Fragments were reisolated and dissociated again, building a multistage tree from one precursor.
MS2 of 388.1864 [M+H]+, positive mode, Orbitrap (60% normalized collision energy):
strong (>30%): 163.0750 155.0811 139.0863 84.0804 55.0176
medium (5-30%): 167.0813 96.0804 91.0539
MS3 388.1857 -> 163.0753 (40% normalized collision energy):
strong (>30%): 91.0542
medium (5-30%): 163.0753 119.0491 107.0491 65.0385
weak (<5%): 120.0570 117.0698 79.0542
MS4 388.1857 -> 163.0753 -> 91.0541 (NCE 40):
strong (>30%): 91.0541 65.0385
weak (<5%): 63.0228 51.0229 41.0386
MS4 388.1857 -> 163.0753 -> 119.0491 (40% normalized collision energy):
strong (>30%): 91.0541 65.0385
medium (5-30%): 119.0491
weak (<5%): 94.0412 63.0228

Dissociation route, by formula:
C20H26N3O5+ -(C10H15N3O3)-> C10H11O2+ -(C3H4O2)-> C7H7+
C20H26N3O5+ -(C10H15N3O3)-> C10H11O2+ -(C2H4O)-> C8H7O+
Which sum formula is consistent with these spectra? C20H25N3O5. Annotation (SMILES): O=C(CCN1C(=O)NC2(CCCC2)C1=O)NCCc1ccc2c(c1)OCCO2.
